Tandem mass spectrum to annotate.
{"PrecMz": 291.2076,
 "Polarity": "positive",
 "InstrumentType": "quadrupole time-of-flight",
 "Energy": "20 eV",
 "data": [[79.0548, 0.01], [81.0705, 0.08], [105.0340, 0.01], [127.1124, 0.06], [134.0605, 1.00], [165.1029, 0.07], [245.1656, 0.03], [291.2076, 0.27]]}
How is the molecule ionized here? [M+H]+
Monoisotopic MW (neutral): 290.1994
Which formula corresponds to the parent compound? C17H26N2O2
Rings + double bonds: 6
Identify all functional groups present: amide, primary amine, benzene ring
Inferred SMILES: CCOC1CC(N(C)C(=O)c2ccc(CN)cc2)C1(C)C
